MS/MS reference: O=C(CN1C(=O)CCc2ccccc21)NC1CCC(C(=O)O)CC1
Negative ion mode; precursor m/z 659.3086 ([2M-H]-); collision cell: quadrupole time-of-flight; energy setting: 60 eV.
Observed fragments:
142.087 [301]
186.056 [94]
329.150 [999]
